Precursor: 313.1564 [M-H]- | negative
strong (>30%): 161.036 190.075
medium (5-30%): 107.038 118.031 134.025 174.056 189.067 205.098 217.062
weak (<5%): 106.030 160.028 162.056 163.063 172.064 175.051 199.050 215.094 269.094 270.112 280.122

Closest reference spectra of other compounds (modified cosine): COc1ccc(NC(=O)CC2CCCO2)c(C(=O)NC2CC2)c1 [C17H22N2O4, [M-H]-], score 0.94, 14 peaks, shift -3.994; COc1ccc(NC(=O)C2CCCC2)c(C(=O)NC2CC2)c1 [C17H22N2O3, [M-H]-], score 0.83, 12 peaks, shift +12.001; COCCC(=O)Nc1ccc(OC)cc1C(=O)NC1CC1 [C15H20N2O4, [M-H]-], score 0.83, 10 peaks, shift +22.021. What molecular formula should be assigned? C18H22N2O3. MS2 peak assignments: 217.062 C11H9N2O3-; 190.075 C10H10N2O2-; 174.056 C10H8NO2-; 161.036 C8H5N2O2-; 107.038 C6H5NO-. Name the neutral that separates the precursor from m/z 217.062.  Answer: C7H12. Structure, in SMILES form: COc1ccc(NC(=O)CC2C=CCC2)c(C(=O)NC2CC2)c1. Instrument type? Bruker timsTOF Pro 2. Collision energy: 40 eV. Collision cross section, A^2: 181.3.
